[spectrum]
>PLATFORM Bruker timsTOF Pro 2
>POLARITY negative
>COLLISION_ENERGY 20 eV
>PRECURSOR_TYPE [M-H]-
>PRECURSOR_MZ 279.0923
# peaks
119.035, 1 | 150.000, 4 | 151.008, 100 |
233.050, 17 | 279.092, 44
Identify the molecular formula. C12H16N4O2S
Major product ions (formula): 233.050 C10H9N4OS-; 151.008 C5H3N4S-
Unsaturation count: 7
Deduced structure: CCOC(=O)CCC(C)Sc1nc2ncncc2[nH]1
